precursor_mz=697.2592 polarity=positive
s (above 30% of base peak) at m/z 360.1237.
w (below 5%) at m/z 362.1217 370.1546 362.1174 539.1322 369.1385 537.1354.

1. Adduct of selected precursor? [2M+Na]+
2. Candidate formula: C17H23NO4S
3. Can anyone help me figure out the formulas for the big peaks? 360.1237 C17H23NNaO4S+
4. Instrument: Bruker timsTOF Pro 2
5. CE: 20/40/60 eV combined
6. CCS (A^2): 259.2
